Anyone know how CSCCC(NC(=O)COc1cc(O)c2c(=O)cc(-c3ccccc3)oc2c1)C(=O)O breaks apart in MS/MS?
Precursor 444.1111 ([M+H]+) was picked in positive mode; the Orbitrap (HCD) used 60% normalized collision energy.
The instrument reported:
56.049   11.9 (C3H6N+); 61.010   42.7 (C2H5S+); 68.049   7.4 (C4H6N+); 75.026   6.3 (C3H7S+); 88.039   8.7 (C3H6NO2+); 98.060   14.6 (C5H8NO+); 105.033   2.5; 107.012   26.1; 129.033   2.6; 142.049   2.5 (C6H8NO3+); 143.073   3.8; 144.077   3.0; 153.018   3.9 (C7H5O4+); 237.054   52.0 (C15H9O3+); 239.070   9.8 (C15H11O3+); 255.065   100.0 (C15H11O4+); 267.065   20.5 (C16H11O4+); 293.081   12.9; 295.060   4.4 (C17H11O5+); 313.071   2.4
